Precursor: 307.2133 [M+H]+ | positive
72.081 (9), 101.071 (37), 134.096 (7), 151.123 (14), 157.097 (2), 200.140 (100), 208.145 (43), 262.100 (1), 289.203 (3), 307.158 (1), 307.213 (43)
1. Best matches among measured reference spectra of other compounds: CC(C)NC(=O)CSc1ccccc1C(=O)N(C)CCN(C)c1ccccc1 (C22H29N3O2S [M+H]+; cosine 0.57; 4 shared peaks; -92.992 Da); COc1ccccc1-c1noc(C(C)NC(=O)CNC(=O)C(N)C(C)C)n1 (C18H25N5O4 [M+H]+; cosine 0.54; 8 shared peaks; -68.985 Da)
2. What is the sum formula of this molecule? C16H26N4O2
3. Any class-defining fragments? 72.081 = valine immonium
4. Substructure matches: amide, primary amine, aniline nitrogen, benzene ring
5. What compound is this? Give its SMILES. CC(C)C(N)C(=O)NCC(=O)NCCN(C)c1ccccc1
6. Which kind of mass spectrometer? Orbitrap ID-X
7. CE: NCE 20%
